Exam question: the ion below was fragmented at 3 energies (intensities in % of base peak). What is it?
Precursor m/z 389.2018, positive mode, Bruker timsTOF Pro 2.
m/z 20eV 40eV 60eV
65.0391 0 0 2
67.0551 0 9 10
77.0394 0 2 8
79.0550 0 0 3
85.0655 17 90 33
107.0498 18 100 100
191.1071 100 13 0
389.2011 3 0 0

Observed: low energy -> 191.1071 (C12H15O2+) base peak; high energy -> 107.0498 (C7H7O+) base peak.
- Adduct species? [M+H]+
- Annotate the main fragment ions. 191.1071 C12H15O2+; 107.0498 C7H7O+; 85.0655 C5H9O+; 67.0551 C5H7+
- Which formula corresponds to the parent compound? C20H28N4O2S
- Canonical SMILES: Cc1nsc(N2CCCN(Cc3ccc(OCC4CCCO4)cc3)CC2)n1
